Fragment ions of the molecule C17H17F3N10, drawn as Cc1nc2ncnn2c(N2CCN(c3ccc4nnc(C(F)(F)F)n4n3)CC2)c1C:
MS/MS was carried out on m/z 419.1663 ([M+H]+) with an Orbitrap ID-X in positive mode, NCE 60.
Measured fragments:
256.0801 73 C10H9F3N5+
190.1084 100 C9H12N5+
176.0928 32 C8H10N5+
163.0976 32
162.0770 18 C7H8N5+
159.0788 31
133.0757 27
109.0506 45
